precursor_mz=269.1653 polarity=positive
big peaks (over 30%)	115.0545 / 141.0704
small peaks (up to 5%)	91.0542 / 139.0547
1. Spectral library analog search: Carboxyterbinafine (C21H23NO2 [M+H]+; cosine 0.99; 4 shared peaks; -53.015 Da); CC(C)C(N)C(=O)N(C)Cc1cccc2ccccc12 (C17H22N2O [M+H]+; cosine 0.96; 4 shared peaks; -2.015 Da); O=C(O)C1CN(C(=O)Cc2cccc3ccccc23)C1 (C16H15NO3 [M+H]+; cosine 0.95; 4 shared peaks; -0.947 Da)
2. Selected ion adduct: [M+H]+
3. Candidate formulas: C17H20N2O (+1.7 ppm), C11H22F2N2O3 (-6.8 ppm), C11H25ClN2O3 (+9.9 ppm); 14 CHNOPSFCl formulas within 10 ppm
4. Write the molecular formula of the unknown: C17H20N2O
5. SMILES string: CC1CN(Cc2cccc3ccccc23)CC1C(N)=O
6. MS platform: Bruker timsTOF Pro 2
7. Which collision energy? 60 eV
8. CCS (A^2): 162.7
